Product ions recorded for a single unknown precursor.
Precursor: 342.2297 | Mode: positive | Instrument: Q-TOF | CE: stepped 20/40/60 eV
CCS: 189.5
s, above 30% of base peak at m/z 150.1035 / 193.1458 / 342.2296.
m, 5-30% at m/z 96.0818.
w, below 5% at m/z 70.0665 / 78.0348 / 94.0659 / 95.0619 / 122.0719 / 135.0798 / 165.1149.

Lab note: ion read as [M+H]+, so M = 342.2297 - 1.0073 = 341.2224 Da.
formula_candidates=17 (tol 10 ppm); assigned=C19H27N5O; error=+2.5 ppm; rdbe=9
Fragment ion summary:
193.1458 C10H17N4+, loss of C9H11NO
150.1035 C8H12N3+, loss of C11H16N2O
96.0818 C6H10N+, loss of C13H18N4O
Result: N-(2,4-dimethylphenyl)-2-[4-(5-ethyl-1H-1,2,4-triazol-3-yl)piperidin-1-yl]acetamide | C19H27N5O | c1(C2CCN(CC(=O)Nc3ccc(C)cc3C)CC2)n[nH]c(CC)n1
